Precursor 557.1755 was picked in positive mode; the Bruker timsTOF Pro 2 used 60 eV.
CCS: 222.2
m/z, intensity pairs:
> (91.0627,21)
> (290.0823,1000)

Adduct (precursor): [2M+Na]+
What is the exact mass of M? 267.0929
Looking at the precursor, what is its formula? C26H34N2NaO6S2+
Annotate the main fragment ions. 290.0823 C13H17NNaO3S+
m/z 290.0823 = C13H17NNaO3S+
State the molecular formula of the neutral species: C13H17NO3S
RDBE: 6
Groups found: carboxylic acid, amide, pyrrolidine, thiophene
Structure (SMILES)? C(=O)(O)C1CCN(C(=O)C(C)(C)c2cccs2)C1
